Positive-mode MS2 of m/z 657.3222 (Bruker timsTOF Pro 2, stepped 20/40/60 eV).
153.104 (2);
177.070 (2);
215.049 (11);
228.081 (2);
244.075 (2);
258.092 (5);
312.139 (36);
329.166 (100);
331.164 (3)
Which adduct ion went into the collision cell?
[2M+H]+
Formula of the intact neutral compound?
C14H24N4O3S
Inferred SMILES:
C1(CN)CCCCN1S(=O)(=O)c1cnn(C2CCOCC2)c1
